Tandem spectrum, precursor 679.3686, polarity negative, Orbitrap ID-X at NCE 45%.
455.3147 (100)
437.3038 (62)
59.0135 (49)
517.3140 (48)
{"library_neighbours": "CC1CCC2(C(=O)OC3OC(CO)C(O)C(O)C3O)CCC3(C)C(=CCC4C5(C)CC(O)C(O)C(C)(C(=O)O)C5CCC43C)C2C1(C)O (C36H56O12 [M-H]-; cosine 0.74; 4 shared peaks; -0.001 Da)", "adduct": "[M-H]-", "formula": "C36H56O12", "neutral_losses": "C6H10O5 (an anhydrohexose) to 517.3140", "class": "Triterpenoids", "groups": "carboxylic acid; ester; alcohol; glycoside", "smiles": "CC1(C)CCC2(C(=O)OC3OC(CO)C(O)C(O)C3O)CCC3(C)C(=CCC4C5(C)CC(O)C(O)C(C)(C(=O)O)C5CCC43C)C2C1O", "name": "Bartogenic acid 28-O-b-D-glucopyranosyl", "reported_from": "Quercus robur, Barringtonia acutangula"}
